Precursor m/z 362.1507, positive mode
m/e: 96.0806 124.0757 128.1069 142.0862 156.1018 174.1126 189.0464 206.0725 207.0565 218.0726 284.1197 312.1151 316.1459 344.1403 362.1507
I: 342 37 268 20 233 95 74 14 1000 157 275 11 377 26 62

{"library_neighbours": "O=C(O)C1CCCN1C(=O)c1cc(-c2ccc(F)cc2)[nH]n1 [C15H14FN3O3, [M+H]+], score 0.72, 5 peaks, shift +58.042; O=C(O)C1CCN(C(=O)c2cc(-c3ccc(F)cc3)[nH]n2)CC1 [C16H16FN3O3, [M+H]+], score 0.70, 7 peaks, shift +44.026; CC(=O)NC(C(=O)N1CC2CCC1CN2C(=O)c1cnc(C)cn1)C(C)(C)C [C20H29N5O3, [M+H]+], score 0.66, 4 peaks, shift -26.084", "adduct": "[M+H]+", "formula": "C18H20FN3O4", "precursor_ion": "C18H21FN3O4+", "fragments": "316.1459 C17H19FN3O2+, 284.1197 C16H15FN3O+, 96.0806 C6H10N+", "neutral_losses": "CH2O2 (formic acid (or H2O + CO)) to 316.1459", "smiles": "COCC1(C(=O)O)CCN(C(=O)c2cc(-c3ccc(F)cc3)n[nH]2)CC1", "instrument": "Orbitrap ID-X", "collision_energy": "NCE 30%"}
